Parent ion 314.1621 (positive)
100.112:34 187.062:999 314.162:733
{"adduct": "[M+H]+", "formula": "C16H19N5O2", "fragments": "187.062 C9H7N4O+; 100.112 C6H14N+", "rdbe": "10", "smiles": "C=C(C)CN(CC)C(=O)C(=O)Nc1ccc(-n2cncn2)cc1", "name": "N-ethyl-N-(2-methylprop-2-en-1-yl)-N'-[4-(1H-1,2,4-triazol-1-yl)phenyl]ethanediamide", "instrument": "Bruker timsTOF Pro 2", "collision_energy": "20 eV", "ccs": "190.0"}
